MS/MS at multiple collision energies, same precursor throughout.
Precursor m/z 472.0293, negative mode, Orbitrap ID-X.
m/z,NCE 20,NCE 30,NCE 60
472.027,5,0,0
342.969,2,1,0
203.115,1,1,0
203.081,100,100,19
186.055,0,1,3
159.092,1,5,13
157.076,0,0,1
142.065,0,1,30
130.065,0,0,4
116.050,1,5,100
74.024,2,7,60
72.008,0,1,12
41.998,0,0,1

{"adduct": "[M-H]-", "fragments": "159.092 C10H11N2-; 116.050 C8H6N-; 74.024 C2H4NO2-; 72.008 C2H2NO2-", "formula": "C22H17Cl2N3O3S", "smiles": "c1cccc2[nH]cc(CC(NC(=O)Cc3csc(-c4c(Cl)cccc4Cl)n3)C(=O)O)c12"}
